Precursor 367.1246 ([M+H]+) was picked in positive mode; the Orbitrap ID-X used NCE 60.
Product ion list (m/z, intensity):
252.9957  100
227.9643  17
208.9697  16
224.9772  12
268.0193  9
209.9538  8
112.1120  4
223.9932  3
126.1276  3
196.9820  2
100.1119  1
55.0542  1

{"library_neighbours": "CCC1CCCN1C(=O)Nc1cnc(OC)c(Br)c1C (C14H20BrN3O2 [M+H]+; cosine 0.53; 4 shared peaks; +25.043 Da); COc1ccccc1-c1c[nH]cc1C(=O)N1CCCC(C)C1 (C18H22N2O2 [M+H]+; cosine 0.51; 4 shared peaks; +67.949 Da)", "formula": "C18H23ClN2O2S", "fragments": "268.0193 C12H11ClNO2S+, 252.9957 C11H8ClNO2S+, 224.9772 C10H6ClO2S+, 223.9932 C10H7ClNOS+, 209.9538 C9H3ClO2S+, 208.9697 C9H4ClNOS+, 112.1120 C7H14N+", "groups": "amide; methoxy; tertiary amine; benzene ring; piperidine; thiophene; aryl chloride", "smiles": "COc1c(C(=O)NCCN2CCCCC2C)sc2cc(Cl)ccc12"}
